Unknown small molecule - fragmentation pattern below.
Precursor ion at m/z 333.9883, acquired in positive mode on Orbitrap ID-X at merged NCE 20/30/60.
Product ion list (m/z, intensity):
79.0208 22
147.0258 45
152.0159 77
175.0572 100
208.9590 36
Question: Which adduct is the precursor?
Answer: [M+H]+
Question: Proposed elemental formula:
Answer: C15H12BrNOS
Question: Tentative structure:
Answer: O=C1CC(c2ccccc2Br)Sc2ccccc2N1
